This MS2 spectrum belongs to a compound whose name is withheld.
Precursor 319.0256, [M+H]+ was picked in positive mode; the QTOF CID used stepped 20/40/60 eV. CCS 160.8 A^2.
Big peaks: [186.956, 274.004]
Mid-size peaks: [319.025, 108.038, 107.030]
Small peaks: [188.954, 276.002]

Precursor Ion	C12H14BrF2N2O+
Fragments	274.004 C11H11BrF2N+
Formula	C12H13BrF2N2O
Groups	amide; tertiary amine; benzene ring; pyrrolidine; aryl fluoride; aryl bromide
Smiles	NC(=O)C1CC(F)CN1Cc1cc(F)cc(Br)c1
